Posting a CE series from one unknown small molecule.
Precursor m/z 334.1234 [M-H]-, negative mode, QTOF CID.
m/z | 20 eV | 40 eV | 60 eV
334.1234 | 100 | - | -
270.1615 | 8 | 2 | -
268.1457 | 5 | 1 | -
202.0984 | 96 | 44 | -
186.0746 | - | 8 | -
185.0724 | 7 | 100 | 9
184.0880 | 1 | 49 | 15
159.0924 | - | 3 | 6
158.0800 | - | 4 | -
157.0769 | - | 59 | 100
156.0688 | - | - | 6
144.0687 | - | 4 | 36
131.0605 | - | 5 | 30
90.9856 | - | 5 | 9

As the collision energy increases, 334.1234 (C16H20N3O3S-) gives way to 157.0769 (C10H9N2-) as the dominant ion.
Question: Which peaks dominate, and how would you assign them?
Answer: 202.0984 C11H12N3O-, 185.0724 C11H9N2O-, 184.0880 C11H10N3-, 157.0769 C10H9N2-, 131.0605 C8H7N2-
Question: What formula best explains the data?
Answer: C16H21N3O3S
Question: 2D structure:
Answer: C1(CNC(=O)CCc2nc3c(C)cccc3[nH]2)CCCS1(=O)=O
Question: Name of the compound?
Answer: N-[(1,1-dioxo-1lambda6-thiolan-2-yl)methyl]-3-(4-methyl-1H-1,3-benzodiazol-2-yl)propanamide
